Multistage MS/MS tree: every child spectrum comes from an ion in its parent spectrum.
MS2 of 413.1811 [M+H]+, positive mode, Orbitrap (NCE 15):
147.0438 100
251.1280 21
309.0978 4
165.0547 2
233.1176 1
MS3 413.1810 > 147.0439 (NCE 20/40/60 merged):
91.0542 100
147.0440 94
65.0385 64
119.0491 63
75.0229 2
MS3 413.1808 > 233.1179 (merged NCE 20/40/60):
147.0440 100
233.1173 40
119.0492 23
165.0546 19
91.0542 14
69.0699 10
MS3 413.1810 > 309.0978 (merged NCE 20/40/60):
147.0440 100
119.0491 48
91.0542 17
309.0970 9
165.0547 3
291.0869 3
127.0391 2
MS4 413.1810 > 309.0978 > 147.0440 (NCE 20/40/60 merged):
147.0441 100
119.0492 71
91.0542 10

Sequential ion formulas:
C20H29O9+ -(C11H22O7)-> C9H7O2+
C20H29O9+ -(C6H12O6)-> C14H17O3+
Molecular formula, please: C20H28O9. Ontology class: Fatty Acyls / Fatty acyl glycosides. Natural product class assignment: Shikimates and Phenylpropanoids > Phenylpropanoids (C6-C3). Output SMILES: CC(CC(C)OC1OC(CO)C(O)C(O)C1O)OC(=O)C=Cc1ccc(O)cc1.
